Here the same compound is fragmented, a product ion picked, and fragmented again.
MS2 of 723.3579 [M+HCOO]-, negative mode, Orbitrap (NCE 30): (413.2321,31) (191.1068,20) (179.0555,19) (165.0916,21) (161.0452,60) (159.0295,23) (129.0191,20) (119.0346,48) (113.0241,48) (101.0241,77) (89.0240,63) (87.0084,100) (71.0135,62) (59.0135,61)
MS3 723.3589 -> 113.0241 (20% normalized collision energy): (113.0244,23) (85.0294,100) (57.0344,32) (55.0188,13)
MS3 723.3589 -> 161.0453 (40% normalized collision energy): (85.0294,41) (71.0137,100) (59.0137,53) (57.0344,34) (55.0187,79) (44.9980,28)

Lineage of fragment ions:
C37H55O14- -(C32H50O11)-> C5H5O3-
C37H55O14- -(C31H46O9)-> C6H9O5-
Neutral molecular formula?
C36H54O12
Structure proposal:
CC(C)(O)C=CC(=O)C(C)(O)C1C(O)CC2(C)C3CC=C4C(CC(OC5OC(CO)C(O)C(O)C5O)C(=O)C4(C)C)C3(C)C(=O)CC12C
Annotated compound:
arvenin III
